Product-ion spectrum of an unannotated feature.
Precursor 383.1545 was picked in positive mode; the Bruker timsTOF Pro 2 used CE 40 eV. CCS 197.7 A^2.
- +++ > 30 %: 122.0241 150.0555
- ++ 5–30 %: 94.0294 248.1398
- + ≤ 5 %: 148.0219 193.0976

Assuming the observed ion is [M+H]+, M is 383.1545 - 1.0073 = 382.1472 Da.
112 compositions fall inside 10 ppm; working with C20H22N4O2S (+2.3 ppm; RDBE 12).
Can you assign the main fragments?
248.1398 C13H18N3O2+, loss of C7H5NS
150.0555 C8H8NO2+, loss of C12H15N3S
148.0219 C8H6NS+, loss of C12H17N3O2
122.0241 C6H4NO2+, loss of C14H19N3S
94.0294 C5H4NO+, loss of C15H19N3OS
Note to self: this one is CCOc1ccc(C(=O)N2CCN(Cc3nc4ccccc4s3)CC2)cn1, C20H22N4O2S.
